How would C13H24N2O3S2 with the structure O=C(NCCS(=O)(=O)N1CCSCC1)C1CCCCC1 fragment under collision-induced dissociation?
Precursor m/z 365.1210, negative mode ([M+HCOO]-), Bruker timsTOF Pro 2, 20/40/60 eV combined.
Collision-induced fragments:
{259.1116, 100}
{165.9998, 47}
{319.1150, 42}
{105.9963, 2}
Ion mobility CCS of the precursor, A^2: 184.7
